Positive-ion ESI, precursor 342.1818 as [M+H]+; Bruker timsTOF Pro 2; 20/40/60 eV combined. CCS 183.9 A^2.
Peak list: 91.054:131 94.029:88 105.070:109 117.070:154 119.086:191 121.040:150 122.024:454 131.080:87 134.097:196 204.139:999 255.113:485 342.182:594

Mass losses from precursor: C4H9NO (morpholine) to 255.113
Anyone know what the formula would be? C19H23N3O3
What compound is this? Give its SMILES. Cc1ccc(C(CN2CCOCC2)NC(=O)c2cccnc2O)cc1
What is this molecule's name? 2-hydroxy-N-[1-(4-methylphenyl)-2-(morpholin-4-yl)ethyl]pyridine-3-carboxamide
